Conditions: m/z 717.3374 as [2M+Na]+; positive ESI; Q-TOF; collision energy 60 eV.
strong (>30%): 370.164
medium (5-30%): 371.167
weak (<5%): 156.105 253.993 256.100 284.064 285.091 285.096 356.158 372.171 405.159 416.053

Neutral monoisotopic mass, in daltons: 347.1733
What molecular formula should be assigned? C19H25NO5
Inferred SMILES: O=C(O)CC1CN(C(=O)C(OC2CCCC2)c2ccccc2)CCO1
